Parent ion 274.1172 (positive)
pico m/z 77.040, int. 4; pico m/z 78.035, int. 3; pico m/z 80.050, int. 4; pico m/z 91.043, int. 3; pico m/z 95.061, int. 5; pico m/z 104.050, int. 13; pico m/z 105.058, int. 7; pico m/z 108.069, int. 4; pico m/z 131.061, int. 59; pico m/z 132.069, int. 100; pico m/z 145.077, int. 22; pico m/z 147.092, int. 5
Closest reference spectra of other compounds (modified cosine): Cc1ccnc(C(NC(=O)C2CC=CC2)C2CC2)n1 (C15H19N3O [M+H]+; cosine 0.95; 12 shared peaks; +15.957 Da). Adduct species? [M+H]+. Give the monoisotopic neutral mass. 273.1089. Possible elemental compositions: C10H19F3NO2P (-2.3 ppm), C12H14F3N3O (+3.8 ppm), C9H18F3N3OS (-8.6 ppm); 23 CHNOPSFCl formulas within 10 ppm. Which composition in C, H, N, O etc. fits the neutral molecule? C12H14F3N3O. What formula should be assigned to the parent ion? C12H15F3N3O+. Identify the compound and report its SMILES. n1ccc(C)nc1C(NC(=O)CC(F)(F)F)C1CC1. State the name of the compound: N-[cyclopropyl(4-methylpyrimidin-2-yl)methyl]-3,3,3-trifluoropropanamide. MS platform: Bruker timsTOF Pro 2. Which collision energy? 60 eV. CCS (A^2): 155.9.
